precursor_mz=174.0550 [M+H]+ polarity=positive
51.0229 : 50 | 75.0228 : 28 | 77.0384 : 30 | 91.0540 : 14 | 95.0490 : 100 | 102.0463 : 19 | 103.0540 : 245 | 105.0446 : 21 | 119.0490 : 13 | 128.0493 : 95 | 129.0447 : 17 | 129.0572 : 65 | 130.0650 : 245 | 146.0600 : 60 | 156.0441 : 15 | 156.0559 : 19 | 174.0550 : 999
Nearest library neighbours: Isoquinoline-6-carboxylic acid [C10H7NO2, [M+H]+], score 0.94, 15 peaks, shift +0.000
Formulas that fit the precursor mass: C10H7NO2 (+0.3 ppm)
What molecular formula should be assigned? C10H7NO2
Identify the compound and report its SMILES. O=C(O)c1cccc2cnccc12
Title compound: Isoquinoline-5-carboxylic acid
MS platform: Orbitrap ID-X, MSn scans merged into one pseudo-MS2
Which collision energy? NCE 20/40/60 merged
